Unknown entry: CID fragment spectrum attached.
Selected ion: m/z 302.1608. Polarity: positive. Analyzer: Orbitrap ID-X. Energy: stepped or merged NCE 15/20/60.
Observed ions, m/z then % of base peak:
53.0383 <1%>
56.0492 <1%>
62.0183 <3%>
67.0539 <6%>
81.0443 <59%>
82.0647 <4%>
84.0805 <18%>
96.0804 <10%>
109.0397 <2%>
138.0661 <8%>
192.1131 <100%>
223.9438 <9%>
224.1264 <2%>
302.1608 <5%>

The [M+H]+ assignment implies a neutral mass of 302.1608 - 1.0073 = 301.1535 Da.
Of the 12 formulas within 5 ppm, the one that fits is C15H19N5O2 (-1.2 ppm, RDBE 9).
Annotated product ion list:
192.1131 C10H14N3O+, loss of C5H6N2O
138.0661 C6H8N3O+, loss of C9H12N2O
96.0804 C6H10N+, loss of C9H10N4O2
84.0805 C5H10N+, loss of C10H10N4O2; tetrahydropyridinium (piperidine type)
82.0647 C5H8N+, loss of C10H12N4O2
81.0443 C4H5N2+, loss of C11H15N3O2
67.0539 C5H7+, loss of C10H13N5O2
Fragment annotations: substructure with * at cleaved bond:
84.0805 *C1CCCN(*)C1
82.0647 *C1CCCN(*)C1
81.0443 *Cn1cccn1
Spectrum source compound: Cc1ccc(OC2CCCN(C(=O)Cn3cccn3)C2)nn1, C15H19N5O2.
Why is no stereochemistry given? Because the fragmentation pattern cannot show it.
